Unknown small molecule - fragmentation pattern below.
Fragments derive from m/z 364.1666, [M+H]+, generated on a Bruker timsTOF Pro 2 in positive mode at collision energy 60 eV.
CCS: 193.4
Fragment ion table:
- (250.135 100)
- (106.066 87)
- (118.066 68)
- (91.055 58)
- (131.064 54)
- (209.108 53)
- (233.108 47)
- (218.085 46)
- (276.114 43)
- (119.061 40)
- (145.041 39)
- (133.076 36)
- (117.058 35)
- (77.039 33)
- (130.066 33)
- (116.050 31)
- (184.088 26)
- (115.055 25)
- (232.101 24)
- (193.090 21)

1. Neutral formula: C21H21N3O3
2. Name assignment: N-[3-(3-methylphenyl)-1-phenyl-1H-pyrazol-5-yl]-1,4-dioxane-2-carboxamide
3. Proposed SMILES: Cc1cccc(-c2cc(NC(=O)C3COCCO3)n(-c3ccccc3)n2)c1
